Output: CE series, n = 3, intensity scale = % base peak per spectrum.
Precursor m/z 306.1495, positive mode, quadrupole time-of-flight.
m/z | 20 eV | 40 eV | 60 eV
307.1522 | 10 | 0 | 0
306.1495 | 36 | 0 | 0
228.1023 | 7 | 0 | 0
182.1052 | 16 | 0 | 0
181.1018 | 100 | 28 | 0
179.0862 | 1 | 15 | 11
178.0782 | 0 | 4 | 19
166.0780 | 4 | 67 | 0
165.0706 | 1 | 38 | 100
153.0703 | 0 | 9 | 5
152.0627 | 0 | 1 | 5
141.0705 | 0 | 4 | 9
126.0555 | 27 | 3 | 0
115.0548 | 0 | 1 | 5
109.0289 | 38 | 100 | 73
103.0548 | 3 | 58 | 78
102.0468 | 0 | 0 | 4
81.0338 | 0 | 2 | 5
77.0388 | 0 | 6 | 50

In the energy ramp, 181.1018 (C14H13+) starts as the base peak and 165.0706 (C13H9+) ends as it.
adduct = [M+H]+
fragments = 181.1018 C14H13+; 179.0862 C14H11+; 178.0782 C14H10+; 166.0780 C13H10+; 165.0706 C13H9+; 126.0555 C6H8NO2+; 109.0289 C6H5O2+; 103.0548 C8H7+
formula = C20H19NO2
smiles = Cc1ccoc1C(=O)NCC(c1ccccc1)c1ccccc1
name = N-(2,2-diphenylethyl)-3-methylfuran-2-carboxamide
